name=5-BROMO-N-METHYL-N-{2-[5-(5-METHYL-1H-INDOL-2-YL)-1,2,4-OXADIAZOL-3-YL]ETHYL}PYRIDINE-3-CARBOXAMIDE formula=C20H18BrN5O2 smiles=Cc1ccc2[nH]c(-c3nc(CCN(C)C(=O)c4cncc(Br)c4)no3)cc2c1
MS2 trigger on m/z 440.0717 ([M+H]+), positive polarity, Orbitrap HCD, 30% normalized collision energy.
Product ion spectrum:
158.0600   100 / 283.0189   44 <C10H12BrN4O+> / 183.9393   32 <C6H3BrNO+> / 100.0869   23 <C4H10N3+> / 99.0791   23 <C4H9N3+> / 239.1291   12 <C14H15N4+> / 83.0603   7 / 126.0662   7 <C5H8N3O+> / 265.9923   7 / 226.0975   6 <C13H12N3O+> / 98.0712   6 <C4H8N3+> / 340.9917   5 / 256.1317   4
